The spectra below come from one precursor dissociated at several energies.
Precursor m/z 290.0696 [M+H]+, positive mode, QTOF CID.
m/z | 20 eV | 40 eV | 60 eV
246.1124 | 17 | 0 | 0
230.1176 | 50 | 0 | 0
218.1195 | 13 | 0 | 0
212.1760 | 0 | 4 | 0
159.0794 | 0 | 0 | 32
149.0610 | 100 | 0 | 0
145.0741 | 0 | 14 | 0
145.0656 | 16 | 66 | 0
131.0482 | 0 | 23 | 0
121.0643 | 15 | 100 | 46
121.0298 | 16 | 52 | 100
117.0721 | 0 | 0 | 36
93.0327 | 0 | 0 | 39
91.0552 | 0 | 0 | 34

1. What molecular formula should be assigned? C11H15NO6S
2. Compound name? 3-methoxy-2-(2-methoxybenzenesulfonamido)propanoic acid
3. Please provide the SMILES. COCC(NS(=O)(=O)c1ccccc1OC)C(=O)O
